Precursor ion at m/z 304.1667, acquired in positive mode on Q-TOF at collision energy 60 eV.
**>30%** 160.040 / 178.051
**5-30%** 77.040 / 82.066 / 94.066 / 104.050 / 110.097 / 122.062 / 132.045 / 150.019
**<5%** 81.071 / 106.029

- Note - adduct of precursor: [M+H]+
- Calculate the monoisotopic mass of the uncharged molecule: 303.1583
- Precursor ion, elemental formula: C16H22N3O3+
- Exercise: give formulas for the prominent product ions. 178.051 C9H8NO3+, 160.040 C9H6NO2+, 150.019 C7H4NO3+
- m/z 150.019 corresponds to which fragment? C7H4NO3+
- Precursor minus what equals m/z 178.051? C7H14N2
- Provide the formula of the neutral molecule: C16H21N3O3
- Degree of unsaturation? 8
- Does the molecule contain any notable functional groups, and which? amide, lactam, secondary amine, pyrrolidine, furan
- Canonical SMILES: O=C(NC1CCNC12CCC2)c1coc2c1C(=O)NCCC2
- Proper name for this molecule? N-{5-azaspiro[3.4]octan-8-yl}-4-oxo-4H,5H,6H,7H,8H-furo[3,2-c]azepine-3-carboxamide
